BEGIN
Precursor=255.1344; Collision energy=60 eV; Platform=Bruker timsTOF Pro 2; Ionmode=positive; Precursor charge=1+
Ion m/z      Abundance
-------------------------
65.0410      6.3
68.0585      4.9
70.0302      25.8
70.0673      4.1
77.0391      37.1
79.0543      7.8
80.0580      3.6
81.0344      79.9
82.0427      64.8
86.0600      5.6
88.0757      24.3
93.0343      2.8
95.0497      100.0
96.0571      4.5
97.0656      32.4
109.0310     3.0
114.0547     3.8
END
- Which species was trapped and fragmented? [M+H]+
- Which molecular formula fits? C12H18N2O4
- Report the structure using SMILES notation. COCC(NC(=O)N1CCOCC1)c1ccco1
